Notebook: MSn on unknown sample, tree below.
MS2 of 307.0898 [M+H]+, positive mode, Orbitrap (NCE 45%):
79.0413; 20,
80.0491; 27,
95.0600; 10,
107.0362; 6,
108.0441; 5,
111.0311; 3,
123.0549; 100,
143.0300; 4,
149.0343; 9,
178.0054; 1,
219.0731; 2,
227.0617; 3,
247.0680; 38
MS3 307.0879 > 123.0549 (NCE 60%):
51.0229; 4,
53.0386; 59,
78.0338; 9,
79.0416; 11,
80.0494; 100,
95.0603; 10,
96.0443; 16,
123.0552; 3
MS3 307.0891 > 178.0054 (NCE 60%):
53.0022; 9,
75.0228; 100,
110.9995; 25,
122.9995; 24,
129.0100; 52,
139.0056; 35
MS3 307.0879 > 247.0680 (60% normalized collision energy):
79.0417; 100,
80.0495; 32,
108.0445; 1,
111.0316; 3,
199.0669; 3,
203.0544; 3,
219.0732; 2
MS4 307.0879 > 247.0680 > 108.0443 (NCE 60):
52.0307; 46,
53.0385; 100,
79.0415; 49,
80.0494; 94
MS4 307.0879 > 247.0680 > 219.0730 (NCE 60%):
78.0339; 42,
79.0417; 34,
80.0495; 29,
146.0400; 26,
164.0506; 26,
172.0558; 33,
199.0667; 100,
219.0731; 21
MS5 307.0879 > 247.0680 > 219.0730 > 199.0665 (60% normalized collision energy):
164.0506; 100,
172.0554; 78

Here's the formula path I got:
C15H13F2N2O3+ -(C9H6F2O2)-> C6H7N2O+
C15H13F2N2O3+ -(C2H4O2)-> C13H9F2N2O+ -(C7H3F2N)-> C6H6NO+
C15H13F2N2O3+ -(C2H4O2)-> C13H9F2N2O+ -(CO)-> C12H9F2N2+ -(FH)-> C12H8FN2+
Q: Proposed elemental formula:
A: C15H12F2N2O3
Q: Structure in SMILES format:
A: O=C(O)CC(NC(=O)c1ccncc1)c1ccc(F)cc1F
